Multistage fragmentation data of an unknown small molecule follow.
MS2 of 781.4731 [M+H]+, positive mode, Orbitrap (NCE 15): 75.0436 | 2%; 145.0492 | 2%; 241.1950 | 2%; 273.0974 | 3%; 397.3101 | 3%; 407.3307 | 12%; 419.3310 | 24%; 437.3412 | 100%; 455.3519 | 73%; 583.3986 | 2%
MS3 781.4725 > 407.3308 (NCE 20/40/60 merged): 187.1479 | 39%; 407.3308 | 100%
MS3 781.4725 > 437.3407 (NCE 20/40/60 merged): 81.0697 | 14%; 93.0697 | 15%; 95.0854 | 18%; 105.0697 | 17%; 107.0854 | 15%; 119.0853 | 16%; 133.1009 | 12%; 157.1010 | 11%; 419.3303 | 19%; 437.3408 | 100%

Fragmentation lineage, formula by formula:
C42H69O13+ -(C13H26O12)-> C29H43O+
C42H69O13+ -(C12H24O11)-> C30H45O2+
Candidate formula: C42H68O13. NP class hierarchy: Terpenoids / Triterpenoids / Oleanane triterpenoids. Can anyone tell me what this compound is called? saikosaponin B. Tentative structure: CC1OC(OC2CCC3(C)C(CCC4(C)C3C=CC3=C5CC(C)(C)CCC5(CO)C(O)CC34C)C2(C)CO)C(O)C(OC2OC(CO)C(O)C(O)C2O)C1O. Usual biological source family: Apiaceae.
